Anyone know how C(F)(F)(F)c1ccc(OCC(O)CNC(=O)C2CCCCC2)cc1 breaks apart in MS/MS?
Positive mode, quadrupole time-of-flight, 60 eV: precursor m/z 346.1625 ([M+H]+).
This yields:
[
83.086, 100
109.045, 2
127.036, 10
133.045, 32
145.027, 31
147.043, 2
153.051, 13
173.058, 3
175.037, 8
]
CCS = 185.1
